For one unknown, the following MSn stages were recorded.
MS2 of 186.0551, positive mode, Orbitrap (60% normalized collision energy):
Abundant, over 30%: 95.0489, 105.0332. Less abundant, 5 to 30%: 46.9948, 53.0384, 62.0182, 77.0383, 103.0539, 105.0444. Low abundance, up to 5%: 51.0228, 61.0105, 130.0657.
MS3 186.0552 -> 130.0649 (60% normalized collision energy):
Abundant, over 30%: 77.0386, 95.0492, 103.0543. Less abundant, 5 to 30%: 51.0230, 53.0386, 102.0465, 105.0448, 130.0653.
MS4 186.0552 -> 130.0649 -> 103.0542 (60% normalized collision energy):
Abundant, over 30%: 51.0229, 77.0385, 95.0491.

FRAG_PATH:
C11H8NO2+ -(C2O2)-> C9H8N+ -(CHN)-> C8H7+
Adduct	[M+H-H2O]+
Formula	C11H9NO3
Smiles	Cc1nc(C(=O)O)c(-c2ccccc2)o1
